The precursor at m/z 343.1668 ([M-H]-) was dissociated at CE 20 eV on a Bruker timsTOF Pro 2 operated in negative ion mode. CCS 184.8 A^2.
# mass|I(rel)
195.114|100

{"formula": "C19H24N2O4", "fragments": "195.114 C10H15N2O2-", "rdbe": "9", "smiles": "O=C(NCC(C(=O)O)c1ccccc1)C1CCCN(C(=O)C2CC2)C1"}
